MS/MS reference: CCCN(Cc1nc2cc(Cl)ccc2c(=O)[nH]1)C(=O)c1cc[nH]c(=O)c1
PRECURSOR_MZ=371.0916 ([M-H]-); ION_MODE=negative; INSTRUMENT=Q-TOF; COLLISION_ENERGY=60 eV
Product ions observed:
94.0294 (49), 149.9993 (124), 157.0411 (132), 169.0294 (85), 177.9942 (122), 179.0018 (999), 192.0096 (382), 193.0173 (389), 203.9969 (49), 206.0127 (294), 250.0763 (97), 284.0245 (77)
CCS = 184.2
